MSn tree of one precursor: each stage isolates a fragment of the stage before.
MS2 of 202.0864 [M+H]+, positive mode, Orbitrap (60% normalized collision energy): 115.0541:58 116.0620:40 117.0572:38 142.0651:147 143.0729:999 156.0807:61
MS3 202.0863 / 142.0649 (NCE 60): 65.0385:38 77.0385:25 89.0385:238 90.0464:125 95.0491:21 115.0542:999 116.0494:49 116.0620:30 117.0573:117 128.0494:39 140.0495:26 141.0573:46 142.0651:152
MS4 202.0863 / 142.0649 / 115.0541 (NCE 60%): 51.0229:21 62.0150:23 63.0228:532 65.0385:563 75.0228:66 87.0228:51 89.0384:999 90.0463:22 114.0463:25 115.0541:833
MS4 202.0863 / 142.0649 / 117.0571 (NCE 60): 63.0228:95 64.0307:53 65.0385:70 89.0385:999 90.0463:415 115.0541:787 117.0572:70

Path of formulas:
C12H12NO2+, minus C2H4O2 gives C10H8N+, minus CHN gives C9H7+
C12H12NO2+, minus C2H4O2 gives C10H8N+, minus C2H gives C8H7N+
- Which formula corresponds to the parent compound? C12H11NO2
- Compound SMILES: O=C(O)CCc1cnc2ccccc2c1
- Exam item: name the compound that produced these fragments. 3-(QUINOLIN-3-YL)PROPANOIC ACID
